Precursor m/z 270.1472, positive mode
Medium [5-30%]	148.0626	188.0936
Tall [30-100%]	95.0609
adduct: [M+H]+
candidate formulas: C13H15N7 (+3.8 ppm), C17H19NO2 (-6.2 ppm), C10H21F2N3OS (+9.6 ppm); 20 CHNOPSFCl formulas within 10 ppm
formula: C13H15N7
precursor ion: C13H16N7+
smiles: Cn1cc(CNc2ncnc3c2ncn3C2CC2)cn1
instrument: Bruker timsTOF Pro 2
collision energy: 40 eV
